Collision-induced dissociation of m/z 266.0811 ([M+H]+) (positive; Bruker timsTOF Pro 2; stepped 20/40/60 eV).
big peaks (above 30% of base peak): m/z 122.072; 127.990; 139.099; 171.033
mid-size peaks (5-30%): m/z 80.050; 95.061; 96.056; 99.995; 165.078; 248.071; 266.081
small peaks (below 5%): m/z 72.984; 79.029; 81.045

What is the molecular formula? C11H12ClN5O
What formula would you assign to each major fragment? 171.033 C7H8ClN2O+, 127.990 C5H3ClNO+, 122.072 C6H8N3+
Structural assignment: O=C(NCCNc1ncccn1)c1cc(Cl)c[nH]1
Which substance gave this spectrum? 4-chloro-N-{2-[(pyrimidin-2-yl)amino]ethyl}-1H-pyrrole-2-carboxamide
